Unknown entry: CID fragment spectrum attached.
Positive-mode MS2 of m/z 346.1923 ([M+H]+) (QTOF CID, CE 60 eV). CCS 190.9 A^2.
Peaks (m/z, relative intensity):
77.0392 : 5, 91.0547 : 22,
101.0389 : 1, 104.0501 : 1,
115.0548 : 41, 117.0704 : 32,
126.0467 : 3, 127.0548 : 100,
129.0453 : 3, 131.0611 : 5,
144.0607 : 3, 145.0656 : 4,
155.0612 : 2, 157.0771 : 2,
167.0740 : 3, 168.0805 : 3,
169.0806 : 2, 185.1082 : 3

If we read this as [M+H]+, the neutral should be 346.1923 - 1.0073 = 345.1850 Da.
Formula: C22H23N3O, +2.6 ppm, RDBE 13 (one of 37 candidates at 10 ppm).
Interpretation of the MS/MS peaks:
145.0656 C10H9O+, loss of C12H15N3
131.0611 C8H7N2+, loss of C14H17NO
127.0548 C10H7+, loss of C12H17N3O
117.0704 C9H9+, loss of C13H15N3O
115.0548 C9H7+, loss of C13H17N3O
91.0547 C7H7+, loss of C15H17N3O; benzyl/tropylium
77.0392 C6H5+, loss of C16H19N3O; phenyl
Final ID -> N#Cc1ccccc1N1CCC(NC(=O)C2CC2c2ccccc2)CC1 | C22H23N3O
The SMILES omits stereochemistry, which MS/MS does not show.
